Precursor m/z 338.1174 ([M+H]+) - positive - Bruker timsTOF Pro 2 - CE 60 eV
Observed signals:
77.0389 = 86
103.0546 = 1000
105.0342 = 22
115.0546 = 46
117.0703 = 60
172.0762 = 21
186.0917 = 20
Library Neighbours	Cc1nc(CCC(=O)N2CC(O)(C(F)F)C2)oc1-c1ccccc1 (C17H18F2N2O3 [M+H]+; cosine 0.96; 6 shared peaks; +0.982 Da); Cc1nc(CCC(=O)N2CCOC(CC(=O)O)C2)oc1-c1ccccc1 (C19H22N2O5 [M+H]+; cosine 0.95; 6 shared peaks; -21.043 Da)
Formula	C15H19N3O4S
Diagnostic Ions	77.0389 = phenyl
Groups	amide, sulfonamide, benzene ring
Name	3-(4-methyl-5-phenyl-1,3-oxazol-2-yl)-N-(2-sulfamoylethyl)propanamide
Smiles	C(CNC(=O)CCc1nc(C)c(-c2ccccc2)o1)S(N)(=O)=O
